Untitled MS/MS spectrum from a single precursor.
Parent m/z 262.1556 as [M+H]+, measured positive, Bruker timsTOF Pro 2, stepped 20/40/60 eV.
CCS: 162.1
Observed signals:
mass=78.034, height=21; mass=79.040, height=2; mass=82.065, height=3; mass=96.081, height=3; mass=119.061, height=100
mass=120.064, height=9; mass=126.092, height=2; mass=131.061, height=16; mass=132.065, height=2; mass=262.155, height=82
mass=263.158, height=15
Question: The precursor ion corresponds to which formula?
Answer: C14H20N3O2+
Question: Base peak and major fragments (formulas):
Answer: 131.061 C8H7N2+; 119.061 C7H7N2+; 82.065 C5H8N+; 78.034 C5H4N+
Question: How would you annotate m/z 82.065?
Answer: C5H8N+
Question: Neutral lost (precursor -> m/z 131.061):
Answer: C6H13NO2
Question: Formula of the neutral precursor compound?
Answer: C14H19N3O2
Question: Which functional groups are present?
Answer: alcohol; secondary amine; pyridine; imidazole
Question: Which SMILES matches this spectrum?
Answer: OC1(CNCc2cnc3ccccn23)CCOCC1
Question: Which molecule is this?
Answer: 4-{[({imidazo[1,2-a]pyridin-3-yl}methyl)amino]methyl}oxan-4-ol
